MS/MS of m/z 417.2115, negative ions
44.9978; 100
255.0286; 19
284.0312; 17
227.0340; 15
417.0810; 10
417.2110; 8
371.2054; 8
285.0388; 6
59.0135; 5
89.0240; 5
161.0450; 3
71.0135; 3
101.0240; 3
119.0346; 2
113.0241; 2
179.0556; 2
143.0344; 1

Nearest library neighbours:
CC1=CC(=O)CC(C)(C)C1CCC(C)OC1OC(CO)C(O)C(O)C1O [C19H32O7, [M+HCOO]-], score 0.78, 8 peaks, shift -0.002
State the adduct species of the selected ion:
[M+HCOO]-
MONOISOTOPIC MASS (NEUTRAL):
372.2148
Candidate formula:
C19H32O7
Which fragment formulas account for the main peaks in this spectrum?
371.2054 C19H31O7-; 59.0135 C2H3O2-; 44.9978 CHO2-
What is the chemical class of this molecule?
Fatty acyl glycosides
Biosynthetic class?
Terpenoids > Apocarotenoids > Megastigmanes
Functional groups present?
ketone, alcohol, glycoside
Suggested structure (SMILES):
CC1=C(CCC(C)OC2OC(CO)C(O)C(O)C2O)C(C)(C)CCC1=O
Putative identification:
Megastigm-5-en-4-one 9-glucoside
Occurrence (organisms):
Lamium album
Instrument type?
Orbitrap ID-X
Which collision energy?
stepped or merged NCE 20/30/60
